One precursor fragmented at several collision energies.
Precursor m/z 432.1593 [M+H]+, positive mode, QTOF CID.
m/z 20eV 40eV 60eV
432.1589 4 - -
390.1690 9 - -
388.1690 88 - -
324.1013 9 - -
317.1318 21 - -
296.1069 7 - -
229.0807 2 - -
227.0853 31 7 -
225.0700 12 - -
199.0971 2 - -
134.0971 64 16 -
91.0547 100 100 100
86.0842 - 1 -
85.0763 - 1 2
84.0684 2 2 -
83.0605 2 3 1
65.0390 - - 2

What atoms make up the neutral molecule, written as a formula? C21H25N3O5S
Canonical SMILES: CC(NC(=O)OCc1ccccc1)C(=O)N1CCN(S(=O)(=O)c2ccccc2)CC1
